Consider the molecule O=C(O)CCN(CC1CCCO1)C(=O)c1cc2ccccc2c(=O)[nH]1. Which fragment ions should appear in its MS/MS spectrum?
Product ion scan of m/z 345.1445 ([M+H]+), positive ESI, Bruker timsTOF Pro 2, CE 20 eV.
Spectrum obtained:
strong (>30%): 114.091
medium (5-30%): 137.091 287.024
CCS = 256.4
